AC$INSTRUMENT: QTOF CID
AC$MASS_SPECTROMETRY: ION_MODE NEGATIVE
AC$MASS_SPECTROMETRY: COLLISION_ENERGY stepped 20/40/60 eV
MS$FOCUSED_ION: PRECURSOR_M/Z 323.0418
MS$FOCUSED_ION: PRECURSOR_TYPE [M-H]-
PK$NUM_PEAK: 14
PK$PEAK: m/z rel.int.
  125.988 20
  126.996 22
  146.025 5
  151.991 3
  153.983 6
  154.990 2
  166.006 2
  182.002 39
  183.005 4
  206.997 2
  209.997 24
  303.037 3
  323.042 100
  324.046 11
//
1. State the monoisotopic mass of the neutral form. 324.0489
2. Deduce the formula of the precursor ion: C12H11ClF3N2O3-
3. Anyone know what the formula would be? C12H12ClF3N2O3
4. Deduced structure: C(N(C)C(=O)CNC(=O)c1ccc(O)c(Cl)c1)C(F)(F)F
